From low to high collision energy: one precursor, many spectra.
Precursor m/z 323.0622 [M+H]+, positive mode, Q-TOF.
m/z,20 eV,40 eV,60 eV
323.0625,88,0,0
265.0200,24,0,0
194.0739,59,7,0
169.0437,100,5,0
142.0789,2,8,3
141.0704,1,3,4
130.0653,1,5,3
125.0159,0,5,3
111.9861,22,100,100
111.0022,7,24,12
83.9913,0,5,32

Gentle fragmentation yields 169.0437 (C7H9N2OS+) as the main ion, while stronger fragmentation makes 111.9861 (C4H2NOS+) the main ion.
fragments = 265.0200 C12H10ClN2OS+; 194.0739 C11H13ClN+; 169.0437 C7H9N2OS+; 111.9861 C4H2NOS+; 83.9913 C3H2NS+
formula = C15H15ClN2O2S
smiles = CC1COC(c2cccc(Cl)c2)CN1C(=O)c1cscn1
